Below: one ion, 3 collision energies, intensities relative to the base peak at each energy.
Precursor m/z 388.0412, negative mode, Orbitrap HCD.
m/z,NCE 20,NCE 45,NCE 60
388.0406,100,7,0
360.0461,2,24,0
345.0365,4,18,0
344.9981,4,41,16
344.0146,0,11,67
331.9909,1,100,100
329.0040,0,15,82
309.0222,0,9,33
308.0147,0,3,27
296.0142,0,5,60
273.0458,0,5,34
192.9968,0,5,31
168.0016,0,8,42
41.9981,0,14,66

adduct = [M-H]-
formula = C19H14Cl2FN3O
name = Cipargamin
smiles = C12(NC(C)Cc3c1[nH]c1cc(Cl)c(F)cc31)C(=O)Nc1ccc(Cl)cc12
